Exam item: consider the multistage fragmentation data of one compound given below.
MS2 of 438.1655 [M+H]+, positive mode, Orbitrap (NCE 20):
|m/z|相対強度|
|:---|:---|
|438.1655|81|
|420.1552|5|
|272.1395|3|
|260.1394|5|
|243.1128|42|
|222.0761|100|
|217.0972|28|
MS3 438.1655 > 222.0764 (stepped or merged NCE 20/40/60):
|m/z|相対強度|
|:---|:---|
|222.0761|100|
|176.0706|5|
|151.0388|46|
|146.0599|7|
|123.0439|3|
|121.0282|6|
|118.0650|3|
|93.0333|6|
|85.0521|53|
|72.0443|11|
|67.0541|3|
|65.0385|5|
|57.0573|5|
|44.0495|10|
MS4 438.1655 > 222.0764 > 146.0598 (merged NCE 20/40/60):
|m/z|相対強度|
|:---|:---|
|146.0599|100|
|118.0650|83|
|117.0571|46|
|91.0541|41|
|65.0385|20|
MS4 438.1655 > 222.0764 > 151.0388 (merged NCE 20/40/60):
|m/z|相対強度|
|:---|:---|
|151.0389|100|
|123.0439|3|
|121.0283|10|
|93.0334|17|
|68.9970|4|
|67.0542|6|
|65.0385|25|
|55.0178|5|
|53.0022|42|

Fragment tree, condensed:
C23H24N3O6+ -(C12H12N2O2)-> C11H12NO4+ -(C2H4O3)-> C9H8NO+
C23H24N3O6+ -(C12H12N2O2)-> C11H12NO4+ -(C3H5NO)-> C8H7O3+
Molecular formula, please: C23H23N3O6. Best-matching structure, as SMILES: CCOc1ccc(-c2ccc(=O)n(CCNC(=O)COc3ccc4c(c3)OCO4)n2)cc1.
